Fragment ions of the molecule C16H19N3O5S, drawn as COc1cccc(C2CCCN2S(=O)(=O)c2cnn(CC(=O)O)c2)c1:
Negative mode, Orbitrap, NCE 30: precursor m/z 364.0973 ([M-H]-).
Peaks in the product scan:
# Intense (>30%)
64.9697 [HO2S-], 81.0452 [C4H5N2-], 117.9963 [C3H4NO2S-], 145.0071 [C4H5N2O2S-]
# Moderate (5-30%)
63.9619 [O2S-], 133.0653 [C9H9O-], 142.9914 [C4H3N2O2S-], 143.9994 [C4H4N2O2S-], 147.0810 [C10H11O-], 159.0227, 240.0690 [C11H14NO3S-], 288.0805 [C14H14N3O2S-], 320.1068 [C15H18N3O3S-]
